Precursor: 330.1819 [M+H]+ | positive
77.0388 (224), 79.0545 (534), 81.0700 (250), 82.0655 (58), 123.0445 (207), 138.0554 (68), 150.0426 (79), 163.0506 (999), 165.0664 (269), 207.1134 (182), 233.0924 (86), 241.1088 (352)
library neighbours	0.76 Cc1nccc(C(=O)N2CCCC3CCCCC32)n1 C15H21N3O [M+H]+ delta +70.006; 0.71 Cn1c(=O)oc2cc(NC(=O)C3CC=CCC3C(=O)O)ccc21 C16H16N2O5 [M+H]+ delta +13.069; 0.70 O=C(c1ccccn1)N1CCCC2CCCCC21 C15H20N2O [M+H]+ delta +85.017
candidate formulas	C15H24FN3O4 (-1.4 ppm), C9H25FN7O3P (+1.7 ppm), C18H23N3O3 (+2.1 ppm), C9H28N7O2PS (-5.0 ppm), C13H21F2N7O (-8.9 ppm); 35 CHNOPSFCl formulas within 10 ppm
formula	C18H23N3O3
diagnostic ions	77.0388 = phenyl
smiles	CCCOc1ccc(-c2noc(C3CC(N)C4CC34)n2)cc1OC
instrument	Bruker timsTOF Pro 2
collision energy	40 eV
ccs	191.6
